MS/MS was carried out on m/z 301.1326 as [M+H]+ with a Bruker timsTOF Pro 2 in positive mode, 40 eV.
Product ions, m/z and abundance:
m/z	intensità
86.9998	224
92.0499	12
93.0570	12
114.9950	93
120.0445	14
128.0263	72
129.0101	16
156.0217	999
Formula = C14H21ClN2O3
Smiles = COc1ncc(CN2CCCC(CO)(OC)C2)cc1Cl
